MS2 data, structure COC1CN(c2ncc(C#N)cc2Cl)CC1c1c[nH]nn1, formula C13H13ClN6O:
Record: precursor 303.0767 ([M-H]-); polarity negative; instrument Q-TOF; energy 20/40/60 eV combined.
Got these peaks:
94.0418 113
116.0263 285
118.0400 59
123.0435 55
138.0669 86
142.0417 94
152.0022 358
166.0422 91
179.0479 87
180.0573 276
206.0588 63
207.0684 250
216.0334 197
235.0740 233
271.0509 999
303.0770 800
